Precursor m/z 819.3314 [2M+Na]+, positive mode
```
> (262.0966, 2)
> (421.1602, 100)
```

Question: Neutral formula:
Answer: C19H22N6O4
Question: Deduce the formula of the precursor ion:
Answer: C38H44N12NaO8+
Question: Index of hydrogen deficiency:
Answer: 12
Question: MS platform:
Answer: Bruker timsTOF Pro 2
Question: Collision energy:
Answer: stepped 20/40/60 eV
Question: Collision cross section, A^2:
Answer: 283.9
